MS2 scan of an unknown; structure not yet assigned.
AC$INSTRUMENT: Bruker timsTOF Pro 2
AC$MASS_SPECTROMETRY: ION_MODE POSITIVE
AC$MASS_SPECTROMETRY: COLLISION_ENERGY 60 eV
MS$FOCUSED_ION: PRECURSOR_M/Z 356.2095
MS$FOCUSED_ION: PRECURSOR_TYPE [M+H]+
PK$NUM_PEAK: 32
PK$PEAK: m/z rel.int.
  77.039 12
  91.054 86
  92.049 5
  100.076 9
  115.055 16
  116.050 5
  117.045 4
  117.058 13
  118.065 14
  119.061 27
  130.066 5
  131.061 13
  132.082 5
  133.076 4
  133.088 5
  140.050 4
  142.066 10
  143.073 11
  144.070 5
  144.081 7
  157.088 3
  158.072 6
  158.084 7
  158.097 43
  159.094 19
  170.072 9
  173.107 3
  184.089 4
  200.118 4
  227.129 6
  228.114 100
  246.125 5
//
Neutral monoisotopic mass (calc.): 355.2008. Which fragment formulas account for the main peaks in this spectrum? 228.114 C13H14N3O+; 170.072 C10H8N3+; 119.061 C7H7N2+; 91.054 C7H7+; 77.039 C6H5+. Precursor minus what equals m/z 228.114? C6H12N2O. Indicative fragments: 91.054 = benzyl/tropylium; 77.039 = phenyl. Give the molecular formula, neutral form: C19H25N5O2. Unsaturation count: 10. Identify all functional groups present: amide, benzene ring. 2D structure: CCNC(=O)C1CN(C(=O)c2nc(C)n(-c3ccccc3C(C)C)n2)C1.
